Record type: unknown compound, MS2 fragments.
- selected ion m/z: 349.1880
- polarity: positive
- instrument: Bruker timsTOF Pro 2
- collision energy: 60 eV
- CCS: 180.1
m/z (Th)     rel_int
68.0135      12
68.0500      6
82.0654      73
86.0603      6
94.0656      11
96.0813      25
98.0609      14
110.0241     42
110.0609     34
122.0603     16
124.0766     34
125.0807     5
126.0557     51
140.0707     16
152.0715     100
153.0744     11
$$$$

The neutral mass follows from [M+H]+ as 349.1880 - 1.0073 = 348.1807 Da.
Candidates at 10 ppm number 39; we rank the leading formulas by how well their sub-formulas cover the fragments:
C14H25FN4O5 -0.5 ppm, 100%
C10H24N10O2S +0.8 ppm, 100%
C17H24N4O4 +2.8 ppm, 100%
C12H25ClN8O2 +5.2 ppm, 100%
C11H25N8O3P +5.7 ppm, 100%
Parsimony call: C17H24N4O4 (+2.8 ppm, RDBE 8) beats C14H25FN4O5, which covers the fragments equally but needs more heteroatom kinds.
Major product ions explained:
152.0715 C8H10NO2+, loss of C9H15N3O2
126.0557 C6H8NO2+, loss of C11H17N3O2
124.0766 C7H10NO+, loss of C10H15N3O3
110.0241 C5H4NO2+, loss of C12H21N3O2
82.0654 C5H8N+, loss of C12H17N3O4
Likely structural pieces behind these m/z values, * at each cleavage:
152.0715 *C(=O)c1nc(C(C)C)oc1C
126.0557 *CC(CC(*)=O)C(=O)NC
124.0766 *c1nc(C(C)C)oc1C
Pretty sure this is CNC(=O)C1CC(=O)N(C2CN(C(=O)c3nc(C(C)C)oc3C)C2)C1 - formula checks out as C17H24N4O4.
